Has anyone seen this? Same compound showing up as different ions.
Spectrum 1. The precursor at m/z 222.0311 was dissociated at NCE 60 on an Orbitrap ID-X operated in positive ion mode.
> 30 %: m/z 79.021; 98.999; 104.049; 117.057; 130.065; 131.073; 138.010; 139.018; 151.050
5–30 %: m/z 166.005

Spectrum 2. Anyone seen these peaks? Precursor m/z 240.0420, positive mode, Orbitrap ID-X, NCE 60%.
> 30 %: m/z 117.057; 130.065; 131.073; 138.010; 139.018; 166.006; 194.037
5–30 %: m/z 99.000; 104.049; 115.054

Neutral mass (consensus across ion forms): 239.0344 from 222.0311 as [M+H-H2O]+, 239.0347 from 240.0420 as [M+H]+
{"formula": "C11H10ClNO3", "fragments": "from the [M+H]+ precursor, 194.037 C10H9ClNO+, 166.006 C8H5ClNO+, 139.018 C10H3O+, 138.010 C7H5ClN+, 130.065 C9H8N+", "name": "2-CHLORO-5-(2-OXOPYRROLIDIN-1-YL)BENZOIC ACID", "smiles": "c1c(N2CCCC2=O)ccc(Cl)c1C(=O)O"}
